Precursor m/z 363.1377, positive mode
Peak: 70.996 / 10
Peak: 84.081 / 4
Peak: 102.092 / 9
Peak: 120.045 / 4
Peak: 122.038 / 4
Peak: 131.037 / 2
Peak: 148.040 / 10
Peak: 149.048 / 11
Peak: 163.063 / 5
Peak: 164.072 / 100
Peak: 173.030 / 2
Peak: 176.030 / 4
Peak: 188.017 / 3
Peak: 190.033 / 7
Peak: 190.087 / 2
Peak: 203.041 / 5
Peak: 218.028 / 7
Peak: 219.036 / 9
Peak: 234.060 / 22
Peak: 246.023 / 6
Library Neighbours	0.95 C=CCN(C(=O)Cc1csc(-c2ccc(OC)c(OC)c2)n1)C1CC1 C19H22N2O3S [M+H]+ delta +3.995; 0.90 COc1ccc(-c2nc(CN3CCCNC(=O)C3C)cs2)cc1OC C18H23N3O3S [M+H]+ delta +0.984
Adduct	[M+H]+
Formula	C18H22N2O4S
Rdbe	9
Smiles	C(C(=O)N1CCOC(C)C1)c1csc(-c2ccc(OC)c(OC)c2)n1
Instrument	Bruker timsTOF Pro 2
Collision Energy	60 eV
Ccs	190.6
